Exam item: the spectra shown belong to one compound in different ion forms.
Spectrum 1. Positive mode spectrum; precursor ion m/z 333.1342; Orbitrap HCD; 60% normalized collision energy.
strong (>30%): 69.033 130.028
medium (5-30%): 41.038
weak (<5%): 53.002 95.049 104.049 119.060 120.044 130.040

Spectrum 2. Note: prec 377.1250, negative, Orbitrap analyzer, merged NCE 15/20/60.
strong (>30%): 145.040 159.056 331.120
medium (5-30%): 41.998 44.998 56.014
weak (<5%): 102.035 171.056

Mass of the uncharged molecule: 332.1269 from 333.1342 as [M+H]+; 332.1268 from 377.1250 as [M+HCOO]-.
{"formula": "C19H16N4O2", "fragments": "from the [M+HCOO]- precursor, 331.120 C19H15N4O2-; 171.056 C10H7N2O-; 159.056 C9H7N2O-; 145.040 C8H5N2O-; 41.998 CNO-", "smiles": "CC(Cc1nc(-c2ccccc2)no1)NC(=O)c1cccc(C#N)c1"}
